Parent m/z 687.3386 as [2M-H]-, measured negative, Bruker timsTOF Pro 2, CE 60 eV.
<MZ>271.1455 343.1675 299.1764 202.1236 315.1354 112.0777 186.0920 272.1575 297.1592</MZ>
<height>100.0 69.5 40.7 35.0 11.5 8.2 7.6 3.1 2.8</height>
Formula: C19H24N2O4. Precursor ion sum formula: C38H47N4O8-. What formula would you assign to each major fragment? 343.1675 C19H23N2O4-, 315.1354 C17H19N2O4-, 299.1764 C18H23N2O2-, 271.1455 C16H19N2O2-, 202.1236 C13H16NO-. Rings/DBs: 9. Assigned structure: O=C(O)C1(NC(=O)c2ccc(CNC(=O)C3CCCC3)cc2)CCC1. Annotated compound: 1-{4-[(cyclopentylformamido)methyl]benzamido}cyclobutane-1-carboxylic acid.
